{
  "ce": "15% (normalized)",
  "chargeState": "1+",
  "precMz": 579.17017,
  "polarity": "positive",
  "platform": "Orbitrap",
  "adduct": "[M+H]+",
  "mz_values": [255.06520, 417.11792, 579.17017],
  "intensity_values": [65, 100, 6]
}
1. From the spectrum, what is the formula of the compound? C27H30O14
2. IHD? 13
3. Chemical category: Flavonoids
4. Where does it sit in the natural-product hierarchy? Shikimates and Phenylpropanoids / Flavonoids
5. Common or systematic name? Chrysin 7-O-beta-gentiobioside
6. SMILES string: O=c1cc(-c2ccccc2)oc2cc(OC3OC(COC4OC(CO)C(O)C(O)C4O)C(O)C(O)C3O)cc(O)c12
